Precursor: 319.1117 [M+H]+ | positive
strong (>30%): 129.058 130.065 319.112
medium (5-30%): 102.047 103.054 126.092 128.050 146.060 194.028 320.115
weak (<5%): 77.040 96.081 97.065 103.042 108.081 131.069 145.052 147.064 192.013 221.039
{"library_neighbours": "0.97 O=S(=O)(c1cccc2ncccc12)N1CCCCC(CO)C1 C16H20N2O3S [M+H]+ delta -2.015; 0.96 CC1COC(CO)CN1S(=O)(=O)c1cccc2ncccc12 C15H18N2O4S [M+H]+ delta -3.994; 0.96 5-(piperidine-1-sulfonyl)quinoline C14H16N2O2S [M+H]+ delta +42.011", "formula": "C16H18N2O3S", "fragments": "194.028 C9H8NO2S+; 129.058 C9H7N+; 128.050 C9H6N+; 126.092 C7H12NO+", "diagnostic_ions": "77.040 = phenyl", "rdbe": "9", "groups": "sulfonamide, benzene ring, pyridine, pyrrolidine", "smiles": "O=S(=O)(c1cccc2ccncc12)N1CCC2(CCOC2)C1", "instrument": "Bruker timsTOF Pro 2", "collision_energy": "20/40/60 eV combined", "ccs": "173.7"}
